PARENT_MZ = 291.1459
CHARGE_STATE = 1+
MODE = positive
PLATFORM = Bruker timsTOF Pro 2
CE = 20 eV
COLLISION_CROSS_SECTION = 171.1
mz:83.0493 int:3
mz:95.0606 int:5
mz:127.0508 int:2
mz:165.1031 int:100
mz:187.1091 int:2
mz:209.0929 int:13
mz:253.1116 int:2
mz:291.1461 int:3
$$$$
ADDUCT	[M+H]+
NEUTRAL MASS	290.1379
FORMULA	C14H18N4O3
FRAGMENTS	209.0929 C10H13N2O3+, 165.1031 C9H13N2O+, 95.0606 C5H7N2+
SMILES	Cc1cc(C(=O)NC2CCCOC2c2cnn(C)c2)on1
